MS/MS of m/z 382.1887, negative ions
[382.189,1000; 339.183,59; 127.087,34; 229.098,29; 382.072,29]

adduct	[M-H]-
formula	C20H25N5O3
precursor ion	C20H24N5O3-
fragments	339.183 C19H23N4O2-, 127.087 C6H11N2O-
rdbe	11
smiles	Cc1cc(C(=O)Nc2ccccc2C(=O)N2CCC(C(N)=O)CC2)n(CC)n1
instrument	Orbitrap ID-X
collision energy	NCE 20%
